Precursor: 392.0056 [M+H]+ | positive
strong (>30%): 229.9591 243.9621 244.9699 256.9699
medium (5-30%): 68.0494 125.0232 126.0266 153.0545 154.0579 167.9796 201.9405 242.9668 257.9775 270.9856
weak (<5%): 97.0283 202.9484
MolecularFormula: C14H15Cl2N3O2S2. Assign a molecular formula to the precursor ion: C14H16Cl2N3O2S2+. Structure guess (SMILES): CS(=O)(=O)N1CCN(c2nc(-c3ccc(Cl)cc3Cl)cs2)CC1. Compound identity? 1-[4-(2,4-dichlorophenyl)-1,3-thiazol-2-yl]-4-(methylsulfonyl)piperazine. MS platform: Orbitrap ID-X. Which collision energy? NCE 60.
